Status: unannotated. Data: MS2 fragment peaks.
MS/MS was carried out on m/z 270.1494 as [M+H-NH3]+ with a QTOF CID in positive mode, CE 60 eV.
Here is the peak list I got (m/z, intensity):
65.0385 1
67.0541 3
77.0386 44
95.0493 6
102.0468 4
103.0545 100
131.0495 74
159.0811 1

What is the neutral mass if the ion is [M+H-NH3]+? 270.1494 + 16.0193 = 286.1687 Da.
Taking C17H22N2O2 from the 16 candidates at 10 ppm (+1.9 ppm error, RDBE 8).
Assigned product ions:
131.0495 C9H7O+, loss of C8H13NO
103.0545 C8H7+, loss of C9H13NO2
102.0468 C8H6+, loss of C9H14NO2
95.0493 C6H7O+, loss of C11H13NO
77.0386 C6H5+, loss of C11H15NO2; phenyl
67.0541 C5H7+, loss of C12H13NO2
Structural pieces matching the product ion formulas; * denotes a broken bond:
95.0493 *C(=O)C1CCCC1*
77.0386 *c1ccc(*)cc1
67.0541 *C1CCCC1*
The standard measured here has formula C17H22N2O2 and structure NC(=O)C1CCCC1NC(=O)c1ccc(C2CCC2)cc1.
